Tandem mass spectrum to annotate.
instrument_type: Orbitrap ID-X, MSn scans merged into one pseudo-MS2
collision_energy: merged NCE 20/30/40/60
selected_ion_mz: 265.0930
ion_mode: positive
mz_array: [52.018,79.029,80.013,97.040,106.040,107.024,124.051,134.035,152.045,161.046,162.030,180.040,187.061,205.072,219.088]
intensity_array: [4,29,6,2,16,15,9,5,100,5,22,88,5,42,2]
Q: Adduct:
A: [M+H]+
Q: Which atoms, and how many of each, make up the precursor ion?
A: C11H13N4O4+
Q: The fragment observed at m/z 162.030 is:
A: C7H4N3O2+
Q: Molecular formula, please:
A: C11H12N4O4
Q: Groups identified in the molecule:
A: ester; amide; methoxy; pyridine; imidazole
Q: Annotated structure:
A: COC(=O)C(C)NC(=O)c1ccc2[nH]c(=O)[nH]c2n1
